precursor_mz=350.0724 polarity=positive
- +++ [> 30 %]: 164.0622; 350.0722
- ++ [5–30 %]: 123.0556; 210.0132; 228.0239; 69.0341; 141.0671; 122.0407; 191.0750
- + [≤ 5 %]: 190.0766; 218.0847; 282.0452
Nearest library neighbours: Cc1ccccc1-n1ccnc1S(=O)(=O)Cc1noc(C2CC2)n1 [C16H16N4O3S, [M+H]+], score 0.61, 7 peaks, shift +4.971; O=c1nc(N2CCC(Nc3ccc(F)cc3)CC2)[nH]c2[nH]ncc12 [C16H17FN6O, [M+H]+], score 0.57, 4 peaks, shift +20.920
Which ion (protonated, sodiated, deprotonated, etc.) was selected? [M+H]+
From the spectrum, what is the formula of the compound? C14H12FN5O3S
Annotated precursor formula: C14H13FN5O3S+
Give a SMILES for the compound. S(=O)(=O)(Cc1noc(C2CC2)n1)c1nnc(-c2ccccc2F)[nH]1
MS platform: Bruker timsTOF Pro 2
Which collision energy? 20 eV
Collision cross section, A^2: 176.8
